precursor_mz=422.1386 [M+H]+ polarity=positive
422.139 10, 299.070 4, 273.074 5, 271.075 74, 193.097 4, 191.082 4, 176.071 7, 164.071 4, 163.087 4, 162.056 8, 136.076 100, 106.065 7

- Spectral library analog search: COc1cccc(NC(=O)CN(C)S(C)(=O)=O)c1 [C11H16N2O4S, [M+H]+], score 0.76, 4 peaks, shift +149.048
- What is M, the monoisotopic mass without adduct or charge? 421.1308
- Molecular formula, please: C19H23N3O6S
- Deduced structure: COc1cccc(NC(=O)CN(CC(=O)Nc2cccc(OC)c2)S(C)(=O)=O)c1
- Which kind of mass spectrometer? Bruker timsTOF Pro 2
- Energy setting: stepped 20/40/60 eV
- Collision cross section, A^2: 203.2
